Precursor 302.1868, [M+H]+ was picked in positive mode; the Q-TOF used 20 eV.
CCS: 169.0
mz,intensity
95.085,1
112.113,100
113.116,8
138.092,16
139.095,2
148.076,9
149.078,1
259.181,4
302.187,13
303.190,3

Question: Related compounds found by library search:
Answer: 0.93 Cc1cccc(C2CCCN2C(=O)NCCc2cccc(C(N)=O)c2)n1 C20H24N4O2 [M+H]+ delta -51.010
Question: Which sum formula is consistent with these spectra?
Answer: C17H23N3O2
Question: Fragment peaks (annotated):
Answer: 148.076 C9H10NO+; 138.092 C8H12NO+; 112.113 C7H14N+
Question: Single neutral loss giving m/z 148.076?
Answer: C8H14N2O
Question: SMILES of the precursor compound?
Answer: C=CC1CCN(C(=O)NCc2cccc(NC(C)=O)c2)CC1
